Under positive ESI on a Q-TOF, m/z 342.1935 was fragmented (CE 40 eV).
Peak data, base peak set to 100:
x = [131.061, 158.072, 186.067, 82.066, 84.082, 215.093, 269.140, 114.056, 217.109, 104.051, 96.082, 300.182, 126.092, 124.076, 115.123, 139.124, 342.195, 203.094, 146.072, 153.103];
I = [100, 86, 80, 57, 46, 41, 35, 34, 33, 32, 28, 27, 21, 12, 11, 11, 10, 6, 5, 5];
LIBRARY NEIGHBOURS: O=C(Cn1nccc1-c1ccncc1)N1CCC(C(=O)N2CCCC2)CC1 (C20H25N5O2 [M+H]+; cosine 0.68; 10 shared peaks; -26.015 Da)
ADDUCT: [M+H]+
FORMULA: C18H23N5O2
SMILES: CC(=O)N(C)C1CCN(C(=O)Cn2cnc(-c3ccccc3)n2)CC1
